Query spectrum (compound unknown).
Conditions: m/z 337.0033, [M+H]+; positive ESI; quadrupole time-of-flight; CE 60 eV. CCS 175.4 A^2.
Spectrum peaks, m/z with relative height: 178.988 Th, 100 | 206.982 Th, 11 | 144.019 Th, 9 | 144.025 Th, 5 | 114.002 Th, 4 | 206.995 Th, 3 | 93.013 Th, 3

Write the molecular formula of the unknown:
C12H8ClF3N2O2S
Structure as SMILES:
O=C(NCc1csc(=O)[nH]1)c1ccc(Cl)c(C(F)(F)F)c1
